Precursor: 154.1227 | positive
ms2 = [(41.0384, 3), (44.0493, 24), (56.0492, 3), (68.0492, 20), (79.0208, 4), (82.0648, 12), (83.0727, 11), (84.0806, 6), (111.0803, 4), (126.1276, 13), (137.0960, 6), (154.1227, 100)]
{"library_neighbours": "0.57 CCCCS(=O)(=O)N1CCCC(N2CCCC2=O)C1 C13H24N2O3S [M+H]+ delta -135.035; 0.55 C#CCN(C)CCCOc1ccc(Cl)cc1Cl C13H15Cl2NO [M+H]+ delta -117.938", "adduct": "[M+H-H2O]+", "formula": "C9H17NO2", "fragments": "126.1276 C8H16N+; 68.0492 C4H6N+; 44.0493 C2H6N+", "rdbe": "2", "groups": "carboxylic acid; secondary amine; piperidine", "smiles": "CC(C)(C(=O)O)C1CCCNC1", "instrument": "Orbitrap ID-X, MSn scans merged into one pseudo-MS2", "collision_energy": "merged NCE 20/30/40/60"}
